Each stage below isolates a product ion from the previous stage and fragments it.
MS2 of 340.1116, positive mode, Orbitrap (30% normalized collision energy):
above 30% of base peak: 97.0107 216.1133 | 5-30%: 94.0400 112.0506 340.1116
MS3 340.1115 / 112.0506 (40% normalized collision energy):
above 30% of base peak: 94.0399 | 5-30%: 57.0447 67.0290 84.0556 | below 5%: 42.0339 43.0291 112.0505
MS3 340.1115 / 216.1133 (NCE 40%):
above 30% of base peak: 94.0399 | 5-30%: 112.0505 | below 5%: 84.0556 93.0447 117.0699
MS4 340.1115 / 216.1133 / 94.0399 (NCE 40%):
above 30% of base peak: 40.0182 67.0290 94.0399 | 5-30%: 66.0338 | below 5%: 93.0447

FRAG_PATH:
C18H18N3O2S+, minus C14H12OS gives C4H6N3O+
C18H18N3O2S+, minus C6H4OS gives C12H14N3O+, minus C8H10O gives C4H4N3+
ADDUCT	[M+H]+
FORMULA	C18H17N3O2S
SMILES	c1cccc(C2CN(C(=O)Cc3ccsc3)CC2c2ncon2)c1
